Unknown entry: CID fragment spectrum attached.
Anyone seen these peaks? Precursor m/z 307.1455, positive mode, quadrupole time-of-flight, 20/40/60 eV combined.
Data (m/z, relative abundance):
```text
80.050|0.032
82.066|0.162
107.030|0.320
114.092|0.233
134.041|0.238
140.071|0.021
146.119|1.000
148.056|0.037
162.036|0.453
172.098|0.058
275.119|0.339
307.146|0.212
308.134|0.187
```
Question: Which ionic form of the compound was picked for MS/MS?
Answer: [M+H]+
Question: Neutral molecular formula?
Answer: C16H19FN2O3
Question: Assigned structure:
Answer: c12cccc(F)c1cc(C(=O)N1CC(OC)CC1COC)[nH]2
